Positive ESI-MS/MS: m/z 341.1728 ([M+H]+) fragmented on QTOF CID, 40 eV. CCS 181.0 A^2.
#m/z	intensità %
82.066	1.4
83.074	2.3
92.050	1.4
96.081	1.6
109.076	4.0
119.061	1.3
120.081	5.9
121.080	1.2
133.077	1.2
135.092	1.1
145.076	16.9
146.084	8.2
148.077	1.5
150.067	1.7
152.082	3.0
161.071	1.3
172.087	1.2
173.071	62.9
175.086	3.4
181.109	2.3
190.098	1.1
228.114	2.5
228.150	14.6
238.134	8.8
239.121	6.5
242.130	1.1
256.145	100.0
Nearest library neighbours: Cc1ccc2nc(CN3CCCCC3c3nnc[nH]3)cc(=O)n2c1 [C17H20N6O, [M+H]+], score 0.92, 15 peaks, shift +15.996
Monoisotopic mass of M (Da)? 340.1648
Formula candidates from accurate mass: C14H29O7P (+1.3 ppm), C17H20N6O2 (+2.2 ppm), C12H21ClN10 (+4.7 ppm), C9H25ClN10S (-5.2 ppm); 49 CHNOPSFCl formulas within 10 ppm
Neutral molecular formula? C17H20N6O2
In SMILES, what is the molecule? Cc1ccc2nc(CN3CCCCC3c3nc(=O)[nH][nH]3)cc(=O)n2c1
